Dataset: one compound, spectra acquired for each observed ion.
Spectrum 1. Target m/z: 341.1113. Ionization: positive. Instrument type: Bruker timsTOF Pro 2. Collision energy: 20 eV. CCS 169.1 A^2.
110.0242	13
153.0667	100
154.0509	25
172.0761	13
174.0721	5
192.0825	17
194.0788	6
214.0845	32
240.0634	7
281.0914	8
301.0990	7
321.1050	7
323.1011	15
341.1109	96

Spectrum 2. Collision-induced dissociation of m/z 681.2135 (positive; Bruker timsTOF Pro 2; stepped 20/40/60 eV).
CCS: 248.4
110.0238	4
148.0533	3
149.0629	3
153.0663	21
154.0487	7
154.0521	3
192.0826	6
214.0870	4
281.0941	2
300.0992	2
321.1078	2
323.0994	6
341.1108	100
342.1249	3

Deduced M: 340.1040 from 341.1113 as [M+H]+; 340.1031 from 681.2135 as [2M+H]+.
What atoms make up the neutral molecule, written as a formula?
C16H15F3N2O3
Label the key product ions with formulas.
from the [M+H]+ precursor, 323.1011 C16H14F3N2O2+, 214.0845 C11H11F3N+, 172.0761 C11H10NO+, 154.0509 C7H8NO3+, 110.0242 C5H4NO2+
2D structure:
c1ccc(C(F)(F)F)c(C2CN(C(=O)c3cc(C)on3)CCO2)c1
Annotated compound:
4-(5-methyl-1,2-oxazole-3-carbonyl)-2-[2-(trifluoromethyl)phenyl]morpholine
